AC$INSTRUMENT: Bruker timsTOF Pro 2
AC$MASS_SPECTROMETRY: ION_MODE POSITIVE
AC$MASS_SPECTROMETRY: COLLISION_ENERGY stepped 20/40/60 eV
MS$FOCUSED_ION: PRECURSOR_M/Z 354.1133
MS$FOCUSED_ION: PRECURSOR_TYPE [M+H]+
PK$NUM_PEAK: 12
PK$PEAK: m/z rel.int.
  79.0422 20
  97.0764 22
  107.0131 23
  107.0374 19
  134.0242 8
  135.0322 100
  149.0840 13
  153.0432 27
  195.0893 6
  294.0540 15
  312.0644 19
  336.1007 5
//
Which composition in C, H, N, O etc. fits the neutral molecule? C15H19N3O5S
Candidate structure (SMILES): Cc1cnn(C)c1S(=O)(=O)Nc1cccc(C(=O)O)c1OC(C)C
Molecule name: 3-(1,4-dimethyl-1H-pyrazole-5-sulfonamido)-2-(propan-2-yloxy)benzoic acid
